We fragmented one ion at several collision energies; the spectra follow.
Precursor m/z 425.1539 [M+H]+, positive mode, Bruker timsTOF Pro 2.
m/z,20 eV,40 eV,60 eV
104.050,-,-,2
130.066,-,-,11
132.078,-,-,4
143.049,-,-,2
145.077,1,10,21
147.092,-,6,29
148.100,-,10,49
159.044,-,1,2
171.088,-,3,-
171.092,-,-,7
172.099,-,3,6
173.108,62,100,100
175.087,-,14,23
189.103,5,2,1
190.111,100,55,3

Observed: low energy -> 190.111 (C11H14N2O+) base peak; high energy -> 173.108 (C11H13N2+) base peak.
Molecular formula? C23H24N2O4S. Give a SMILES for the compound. CCOc1ccc(S(=O)(=O)N2CCCc3cccc(NC(C)=O)c32)c2ccccc12.
